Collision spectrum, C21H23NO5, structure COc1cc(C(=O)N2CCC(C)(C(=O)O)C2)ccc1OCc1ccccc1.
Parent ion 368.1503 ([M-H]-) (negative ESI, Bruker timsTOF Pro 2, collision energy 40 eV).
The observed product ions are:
122.0363 2 C7H6O2-
150.0315 2 C8H6O3-
163.0271 38 C8H5NO3-
178.0510 100 C9H8NO3-
217.0745 4 C12H11NO3-
232.0978 8 C13H14NO3-
Collision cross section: 204.9
